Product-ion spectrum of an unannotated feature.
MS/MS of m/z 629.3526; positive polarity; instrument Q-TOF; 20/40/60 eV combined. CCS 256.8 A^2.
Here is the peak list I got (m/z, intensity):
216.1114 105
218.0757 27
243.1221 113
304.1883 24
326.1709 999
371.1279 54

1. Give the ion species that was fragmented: [2M+Na]+
2. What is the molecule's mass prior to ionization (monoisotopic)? 303.1808
3. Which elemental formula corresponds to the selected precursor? C28H42N14NaO2+
4. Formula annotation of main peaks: 326.1709 C14H21N7NaO+; 216.1114 C10H15N3NaO+
5. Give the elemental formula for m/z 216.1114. C10H15N3NaO+
6. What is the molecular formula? C14H21N7O
7. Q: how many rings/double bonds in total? 8
8. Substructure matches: amide; pyrazole
9. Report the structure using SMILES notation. CC(C)c1cc(C(=O)NC(C)c2nnnn2C2CC2)nn1C
